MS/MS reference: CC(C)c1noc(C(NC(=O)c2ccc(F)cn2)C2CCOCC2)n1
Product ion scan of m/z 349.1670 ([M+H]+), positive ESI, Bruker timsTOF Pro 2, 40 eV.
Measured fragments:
mz,intensity,formula
67.054,4,C5H7+
69.070,10,C5H9+
77.038,3,C6H5+
79.055,13,C6H7+
96.025,56,C5H3FN+
96.081,4,C6H10N+
97.065,100,C6H9O+
109.077,7,
123.036,4,C6H4FN2+
124.020,95,C6H3FNO+
141.046,22,C6H6FN2O+
153.046,4,C7H6FN2O+
189.083,11,C11H10FN2+
207.093,23,C11H12FN2O+
219.094,11,C12H12FN2O+
237.104,7,C12H14FN2O2+
Ion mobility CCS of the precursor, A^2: 183.2
